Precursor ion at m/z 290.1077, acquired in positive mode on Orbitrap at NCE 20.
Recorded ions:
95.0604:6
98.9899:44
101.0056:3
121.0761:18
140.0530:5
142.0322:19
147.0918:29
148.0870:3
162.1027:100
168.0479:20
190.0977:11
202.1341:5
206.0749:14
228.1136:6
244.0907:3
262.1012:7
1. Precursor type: [M+H]+
2. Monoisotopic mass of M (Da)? 289.0997
3. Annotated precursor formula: C13H16N5OS+
4. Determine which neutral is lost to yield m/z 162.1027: C4H4N2OS
5. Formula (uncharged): C13H15N5OS
6. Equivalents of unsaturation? 9
7. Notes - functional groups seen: amide, aniline nitrogen, pyridine, piperazine
8. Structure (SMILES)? N1(C(=O)c2snnc2C)CCN(c2ccccn2)CC1
